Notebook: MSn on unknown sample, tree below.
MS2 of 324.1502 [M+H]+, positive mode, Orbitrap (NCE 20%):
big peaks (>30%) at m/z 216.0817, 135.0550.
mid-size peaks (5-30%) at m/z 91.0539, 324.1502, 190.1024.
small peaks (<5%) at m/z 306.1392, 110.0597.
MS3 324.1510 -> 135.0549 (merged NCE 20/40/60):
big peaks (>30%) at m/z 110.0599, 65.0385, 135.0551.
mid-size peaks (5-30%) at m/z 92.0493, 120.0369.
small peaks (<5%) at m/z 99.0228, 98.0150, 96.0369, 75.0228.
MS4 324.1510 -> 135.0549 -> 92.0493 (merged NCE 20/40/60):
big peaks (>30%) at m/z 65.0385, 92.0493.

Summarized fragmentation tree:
C19H19FN3O+ -(C12H12FN)-> C7H7N2O+ -(CHNO)-> C6H6N+
Formula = C19H18FN3O
Name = 1-ETHYL-4-(4-FLUOROPHENYL)-N-[(PYRIDIN-2-YL)METHYL]-1H-PYRROLE-2-CARBOXAMIDE
Smiles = CCn1cc(-c2ccc(F)cc2)cc1C(=O)NCc1ccccn1
